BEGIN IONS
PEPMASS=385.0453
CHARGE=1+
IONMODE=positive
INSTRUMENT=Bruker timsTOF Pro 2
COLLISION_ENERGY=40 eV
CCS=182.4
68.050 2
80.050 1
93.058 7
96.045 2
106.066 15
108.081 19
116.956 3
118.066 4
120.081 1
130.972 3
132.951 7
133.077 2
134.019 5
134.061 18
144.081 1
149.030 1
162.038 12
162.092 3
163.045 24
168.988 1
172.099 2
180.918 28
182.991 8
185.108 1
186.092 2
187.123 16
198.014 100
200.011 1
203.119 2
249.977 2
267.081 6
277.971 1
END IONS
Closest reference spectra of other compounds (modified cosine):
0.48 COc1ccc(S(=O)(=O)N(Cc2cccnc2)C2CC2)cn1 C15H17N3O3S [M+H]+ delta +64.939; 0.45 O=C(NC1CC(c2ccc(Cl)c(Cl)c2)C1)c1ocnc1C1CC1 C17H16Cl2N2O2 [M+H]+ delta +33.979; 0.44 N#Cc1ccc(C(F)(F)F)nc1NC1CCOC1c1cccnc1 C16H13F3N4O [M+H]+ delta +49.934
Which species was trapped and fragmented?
[M+H]+
Calc. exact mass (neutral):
384.0369
Formulas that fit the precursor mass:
C9H14ClF4N4O4P (+0.8 ppm), C15H14F5O2PS (+2.1 ppm), C16H17ClN2O3S2 (+2.9 ppm), C11H10Cl2N10O2 (+3.9 ppm), C12H7F3N8O2S (+4.0 ppm); 224 CHNOPSFCl formulas within 10 ppm
Provide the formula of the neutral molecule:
C16H17ClN2O3S2
Fragment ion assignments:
267.081 C12H15N2O3S+; 187.123 C12H15N2+; 180.918 C4H2ClO2S2+; 134.061 C8H8NO+; 118.066 C8H8N+; 108.081 C7H10N+; 106.066 C7H8N+; 93.058 C6H7N+
Give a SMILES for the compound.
c1cccc(N(C)C(=O)C2CCN(S(=O)(=O)c3sccc3Cl)C2)c1
